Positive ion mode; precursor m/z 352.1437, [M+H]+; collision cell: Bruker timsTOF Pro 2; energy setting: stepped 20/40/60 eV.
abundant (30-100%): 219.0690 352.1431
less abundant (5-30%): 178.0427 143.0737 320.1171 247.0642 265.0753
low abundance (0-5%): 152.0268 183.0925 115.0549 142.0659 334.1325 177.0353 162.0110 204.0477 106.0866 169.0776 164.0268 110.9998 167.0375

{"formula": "C17H22ClN3O3", "smiles": "COCC(CO)NC(=O)Cc1c(C)nn(-c2ccc(Cl)cc2)c1C", "name": "2-[1-(4-chlorophenyl)-3,5-dimethyl-1H-pyrazol-4-yl]-N-(1-hydroxy-3-methoxypropan-2-yl)acetamide"}
